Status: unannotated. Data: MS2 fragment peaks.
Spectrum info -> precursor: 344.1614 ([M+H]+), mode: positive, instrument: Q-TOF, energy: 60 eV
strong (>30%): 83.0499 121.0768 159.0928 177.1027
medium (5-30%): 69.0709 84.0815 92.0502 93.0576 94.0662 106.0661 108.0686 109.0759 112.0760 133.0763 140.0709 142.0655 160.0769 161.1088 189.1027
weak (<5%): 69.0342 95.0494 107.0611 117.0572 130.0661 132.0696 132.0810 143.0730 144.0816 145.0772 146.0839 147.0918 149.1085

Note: [M+H]+ assumed; M = 344.1614 - 1.0073 = 343.1541 Da.
51 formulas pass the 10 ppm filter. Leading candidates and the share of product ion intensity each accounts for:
C11H21N9O2S +0.7 ppm, 100%
C18H21N3O4 +2.7 ppm, 100%
C16H18FN7O -4.6 ppm, 100%
C12H22N7O3P +5.7 ppm, 100%
Result: C18H21N3O4 (+2.7 ppm, RDBE 10). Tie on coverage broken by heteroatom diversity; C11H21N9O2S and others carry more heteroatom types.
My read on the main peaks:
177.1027 C10H13N2O+, loss of C8H9NO3
159.0928 C10H11N2+, loss of C8H11NO4
121.0768 C7H9N2+, loss of C11H13NO4
112.0760 C6H10NO+, loss of C12H12N2O3
92.0502 C6H6N+, loss of C12H16N2O4
84.0815 C5H10N+, loss of C13H12N2O4
83.0499 C5H7O+, loss of C13H15N3O3
Interpreted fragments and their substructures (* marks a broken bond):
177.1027 *Nc1cccc(N2CCCC2=O)c1
92.0502 *Nc1cccc(*)c1
Verdict: CC1C(=O)N(CC(=O)Nc2cccc(N3CCCC3=O)c2)C(=O)C1C (formula C18H21N3O4).
Isomers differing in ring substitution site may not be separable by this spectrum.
